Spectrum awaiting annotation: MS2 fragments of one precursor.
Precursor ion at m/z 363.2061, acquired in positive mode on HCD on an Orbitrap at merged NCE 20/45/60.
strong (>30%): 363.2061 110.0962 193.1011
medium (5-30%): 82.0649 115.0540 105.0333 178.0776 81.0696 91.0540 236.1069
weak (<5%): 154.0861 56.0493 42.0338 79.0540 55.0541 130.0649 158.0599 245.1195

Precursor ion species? [M+H]+. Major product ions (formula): 193.1011 C15H13+, 178.0776 C14H10+, 115.0540 C9H7+, 110.0962 C7H12N+, 82.0649 C5H8N+. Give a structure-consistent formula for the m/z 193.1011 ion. C15H13+. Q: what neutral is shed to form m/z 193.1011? C8H14N2O2. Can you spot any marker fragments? 91.0540 = benzyl/tropylium. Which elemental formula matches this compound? C23H26N2O2. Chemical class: 1-phenyltetrahydroisoquinolines. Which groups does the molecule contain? tertiary amine; carbamate; benzene ring; piperidine. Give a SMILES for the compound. O=C(OC1CN2CCC1CC2)N1CCc2ccccc2C1c1ccccc1. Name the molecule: Solifenacin.
